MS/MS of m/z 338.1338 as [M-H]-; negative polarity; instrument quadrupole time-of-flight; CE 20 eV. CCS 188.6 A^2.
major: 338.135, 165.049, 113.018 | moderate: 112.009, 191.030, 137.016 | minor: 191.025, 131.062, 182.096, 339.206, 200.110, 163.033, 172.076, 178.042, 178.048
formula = C19H21N3OS
smiles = Cc1cn2c(CCC(=O)NC3CC3c3ccccc3C)csc2n1
name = 3-{6-methylimidazo[2,1-b][1,3]thiazol-3-yl}-N-[2-(2-methylphenyl)cyclopropyl]propanamide
